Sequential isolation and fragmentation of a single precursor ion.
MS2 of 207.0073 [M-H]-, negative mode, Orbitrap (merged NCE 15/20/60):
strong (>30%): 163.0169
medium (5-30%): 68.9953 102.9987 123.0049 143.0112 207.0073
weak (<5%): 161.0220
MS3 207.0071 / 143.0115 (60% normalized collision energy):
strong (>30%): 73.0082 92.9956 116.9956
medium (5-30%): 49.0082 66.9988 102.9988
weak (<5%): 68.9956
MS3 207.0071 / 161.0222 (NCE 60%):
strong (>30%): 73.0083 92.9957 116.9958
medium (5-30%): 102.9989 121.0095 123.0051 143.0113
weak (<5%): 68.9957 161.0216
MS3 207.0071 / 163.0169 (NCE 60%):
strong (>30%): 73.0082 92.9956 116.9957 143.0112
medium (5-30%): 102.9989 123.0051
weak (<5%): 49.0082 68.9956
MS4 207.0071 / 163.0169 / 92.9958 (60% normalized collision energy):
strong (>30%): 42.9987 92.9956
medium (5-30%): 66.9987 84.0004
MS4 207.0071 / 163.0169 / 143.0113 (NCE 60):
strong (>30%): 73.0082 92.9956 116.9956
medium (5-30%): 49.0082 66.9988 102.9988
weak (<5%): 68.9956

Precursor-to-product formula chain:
C8H3F4O2-, minus CHFO2 gives C7H2F3-
C8H3F4O2-, minus CO2 gives C7H3F4-, minus FH gives C7H2F3-
1. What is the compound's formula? C8H4F4O2
2. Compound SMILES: O=C(O)c1ccc(F)cc1C(F)(F)F
